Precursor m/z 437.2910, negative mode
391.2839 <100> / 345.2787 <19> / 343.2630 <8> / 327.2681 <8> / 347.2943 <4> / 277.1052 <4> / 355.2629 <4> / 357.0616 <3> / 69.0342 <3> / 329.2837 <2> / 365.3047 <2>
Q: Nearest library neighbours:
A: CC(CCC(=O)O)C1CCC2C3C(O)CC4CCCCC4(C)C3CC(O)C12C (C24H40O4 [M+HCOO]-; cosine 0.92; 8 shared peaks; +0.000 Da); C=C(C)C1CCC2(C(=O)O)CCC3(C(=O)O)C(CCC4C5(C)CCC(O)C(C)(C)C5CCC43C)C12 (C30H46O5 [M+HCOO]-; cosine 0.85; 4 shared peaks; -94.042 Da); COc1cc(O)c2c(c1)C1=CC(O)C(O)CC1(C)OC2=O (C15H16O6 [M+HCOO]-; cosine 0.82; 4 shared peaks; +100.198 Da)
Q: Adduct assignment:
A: [M+HCOO]-
Q: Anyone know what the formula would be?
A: C24H40O4
Q: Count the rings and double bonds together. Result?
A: 5
Q: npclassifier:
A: Terpenoids; Steroids
Q: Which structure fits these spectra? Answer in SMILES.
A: CC12C(O)CC3C(CCC4CC(O)CCC43C)C1CCC2C(C)CCC(=O)O
Q: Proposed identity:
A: Deoxycholic acid
Q: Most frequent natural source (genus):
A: Homo
Q: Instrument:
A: Orbitrap ID-X, MSn scans merged into one pseudo-MS2
Q: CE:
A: merged NCE 15/20/40/60
